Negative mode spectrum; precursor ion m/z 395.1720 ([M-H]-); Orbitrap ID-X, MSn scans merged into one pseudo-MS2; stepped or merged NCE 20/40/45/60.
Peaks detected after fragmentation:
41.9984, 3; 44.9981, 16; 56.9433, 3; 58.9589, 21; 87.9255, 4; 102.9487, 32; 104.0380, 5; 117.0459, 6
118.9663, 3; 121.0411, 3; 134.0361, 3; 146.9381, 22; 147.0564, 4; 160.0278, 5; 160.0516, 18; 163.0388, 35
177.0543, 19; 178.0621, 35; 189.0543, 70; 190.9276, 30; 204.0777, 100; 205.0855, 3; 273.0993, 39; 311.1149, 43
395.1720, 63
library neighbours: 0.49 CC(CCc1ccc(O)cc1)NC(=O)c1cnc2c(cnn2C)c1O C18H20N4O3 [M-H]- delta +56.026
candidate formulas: C21H24N4O4 (-1.2 ppm), C16H24F4N4O3 (+2.1 ppm), C14H26F6N4S (+2.6 ppm), C15H29ClN4O6 (+4.3 ppm); 50 CHNOPSFCl formulas within 5 ppm
formula: C21H24N4O4
precursor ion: C21H23N4O4-
fragments: 311.1149 C16H15N4O3-; 273.0993 C13H13N4O3-; 204.0777 C10H10N3O2-; 189.0543 C9H7N3O2-; 178.0621 C8H8N3O2-
diagnostic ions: 41.9984 = cyanate
groups: amide, benzene ring, pyrimidine
smiles: Cn1c(=O)c2cc(C(=O)NCc3ccccc3)n(CC3CCCO3)c2n(C)c1=O
